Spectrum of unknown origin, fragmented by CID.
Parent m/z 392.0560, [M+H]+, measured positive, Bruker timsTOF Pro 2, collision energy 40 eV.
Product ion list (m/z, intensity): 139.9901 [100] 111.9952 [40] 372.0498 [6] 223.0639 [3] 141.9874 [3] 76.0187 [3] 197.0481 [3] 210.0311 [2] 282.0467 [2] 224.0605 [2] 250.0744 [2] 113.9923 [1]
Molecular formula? C14H13ClF3N5OS. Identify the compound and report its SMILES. O=C(c1cncc(Cl)c1)N1CCCN(c2nnc(C(F)(F)F)s2)CC1. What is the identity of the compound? 1-(5-chloropyridine-3-carbonyl)-4-[5-(trifluoromethyl)-1,3,4-thiadiazol-2-yl]-1,4-diazepane.
